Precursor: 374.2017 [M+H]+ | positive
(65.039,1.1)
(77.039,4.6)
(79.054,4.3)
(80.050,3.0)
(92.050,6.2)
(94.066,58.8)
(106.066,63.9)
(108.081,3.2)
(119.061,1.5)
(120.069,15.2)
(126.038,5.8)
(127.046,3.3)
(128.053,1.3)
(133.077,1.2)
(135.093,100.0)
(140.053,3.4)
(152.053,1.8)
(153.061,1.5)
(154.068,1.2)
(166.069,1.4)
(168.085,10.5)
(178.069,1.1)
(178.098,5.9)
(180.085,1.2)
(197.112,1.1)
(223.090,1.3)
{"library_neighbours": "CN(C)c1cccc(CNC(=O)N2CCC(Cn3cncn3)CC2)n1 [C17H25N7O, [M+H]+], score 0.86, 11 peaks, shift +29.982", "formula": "C19H27N5OS", "rdbe": "9", "smiles": "CCc1csc(C2CCCN(C(=O)NCc3cccc(N(C)C)n3)C2)n1", "name": "N-{[6-(dimethylamino)pyridin-2-yl]methyl}-3-(4-ethyl-1,3-thiazol-2-yl)piperidine-1-carboxamide", "instrument": "Bruker timsTOF Pro 2", "collision_energy": "60 eV", "ccs": "185.3"}
